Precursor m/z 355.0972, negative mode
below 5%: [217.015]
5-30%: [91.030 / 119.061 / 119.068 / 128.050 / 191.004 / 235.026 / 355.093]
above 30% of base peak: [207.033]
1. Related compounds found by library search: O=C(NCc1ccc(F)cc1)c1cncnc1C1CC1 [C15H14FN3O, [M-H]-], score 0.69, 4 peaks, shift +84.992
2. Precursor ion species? [M-H]-
3. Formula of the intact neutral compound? C18H17ClN4O2
4. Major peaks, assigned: 235.026 C12H3N4O2-; 217.015 C11H6ClN2O-; 207.033 C10H8ClN2O-; 128.050 C9H6N-; 119.061 C7H7N2-; 91.030 C5H3N2-
5. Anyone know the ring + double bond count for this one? 12
6. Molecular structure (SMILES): C1(c2nccc(C(=O)Nc3cc(N4CCCC4=O)ccc3Cl)n2)CC1
7. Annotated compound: N-[2-chloro-5-(2-oxopyrrolidin-1-yl)phenyl]-2-cyclopropylpyrimidine-4-carboxamide
8. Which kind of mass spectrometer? Bruker timsTOF Pro 2
9. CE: 40 eV
10. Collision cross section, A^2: 192.5
